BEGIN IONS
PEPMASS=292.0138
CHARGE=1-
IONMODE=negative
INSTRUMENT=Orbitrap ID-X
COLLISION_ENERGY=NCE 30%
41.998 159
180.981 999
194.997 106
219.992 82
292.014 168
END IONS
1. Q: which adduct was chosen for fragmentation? [M-H]-
2. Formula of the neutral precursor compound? C12H8ClN3O4
3. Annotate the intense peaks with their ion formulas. 219.992 C9H3ClN3O2-, 194.997 C8H4ClN2O2-, 180.981 C7H2ClN2O2-, 41.998 CNO-
4. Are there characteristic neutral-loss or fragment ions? 41.998 = cyanate
5. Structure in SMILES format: O=C1CCC(N2C(=O)c3ccnc(Cl)c3C2=O)C(=O)N1
6. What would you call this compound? 4-Chloro-2-(2,6-dioxopiperidin-3-yl)-1h-pyrrolo[3,4-c]pyridine-1,3(2h)-dione
